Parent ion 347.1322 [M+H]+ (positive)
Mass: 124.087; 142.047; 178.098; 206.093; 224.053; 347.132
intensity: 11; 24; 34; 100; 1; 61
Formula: C17H16F2N4O2. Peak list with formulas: 206.093 C10H12N3O2+; 178.098 C9H12N3O+; 142.047 C7H6F2N+. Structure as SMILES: O=C1CC(C(=O)N2CCCc3n[nH]cc32)CN1c1ccc(F)cc1F. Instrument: Bruker timsTOF Pro 2. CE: 20 eV. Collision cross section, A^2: 181.0.
